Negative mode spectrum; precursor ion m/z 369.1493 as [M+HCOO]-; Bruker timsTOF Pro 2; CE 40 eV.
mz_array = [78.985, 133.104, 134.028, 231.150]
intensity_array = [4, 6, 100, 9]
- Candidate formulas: C16H24N2O3S (+1.0 ppm), C14H23F3N2OS (+8.6 ppm), C12H20N8OS (+9.3 ppm); 39 CHNOPSFCl formulas within 10 ppm
- Candidate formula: C16H24N2O3S
- Which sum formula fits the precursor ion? C17H25N2O5S-
- What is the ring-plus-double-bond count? 6
- Anyone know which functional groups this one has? sulfone, urea, benzene ring
- Propose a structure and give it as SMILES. Cc1cc(C)c(CCNC(=O)N2CCS(=O)(=O)CC2)c(C)c1
- Compound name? 1,1-dioxo-N-[2-(2,4,6-trimethylphenyl)ethyl]-1lambda6-thiomorpholine-4-carboxamide
